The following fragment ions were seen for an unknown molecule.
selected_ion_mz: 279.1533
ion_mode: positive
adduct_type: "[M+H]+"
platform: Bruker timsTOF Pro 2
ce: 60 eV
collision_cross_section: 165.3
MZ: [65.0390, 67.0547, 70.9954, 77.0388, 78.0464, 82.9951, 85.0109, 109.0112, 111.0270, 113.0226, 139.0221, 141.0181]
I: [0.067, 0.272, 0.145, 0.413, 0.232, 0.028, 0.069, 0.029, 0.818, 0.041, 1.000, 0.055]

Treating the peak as [M+H]+ leaves a neutral of 279.1533 - 1.0073 = 278.1460 Da.
A 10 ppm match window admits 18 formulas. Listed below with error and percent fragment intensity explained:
C12H23FN2O2S -1.5 ppm, 51%
C15H22N2OS +2.7 ppm, 97%
C13H27O2PS -3.3 ppm, 51%
C20H19F -3.8 ppm, 31%
C8H19FN8S +8.2 ppm, 67%
Assigning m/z 139.0221 as C7H7OS+ works for C15H22N2OS; the same peak has no subformula in C8H19FN8S.
Best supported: C15H22N2OS, mass error +2.7 ppm, RDBE 6.
MS2 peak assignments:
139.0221 C7H7OS+, loss of C8H16N2
111.0270 C6H7S+, loss of C9H16N2O
78.0464 C6H6+, loss of C9H17N2OS
77.0388 C6H5+, loss of C9H18N2OS
67.0547 C5H7+, loss of C10H16N2OS
Annotated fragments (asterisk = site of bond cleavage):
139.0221 *C(=O)c1cc(C)sc1C
111.0270 *c1cc(C)sc1C
It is N-[(1-cyclopropylpyrrolidin-3-yl)methyl]-2,5-dimethylthiophene-3-carboxamide, C15H22N2OS; SMILES string Cc1cc(C(=O)NCC2CCN(C3CC3)C2)c(C)s1.
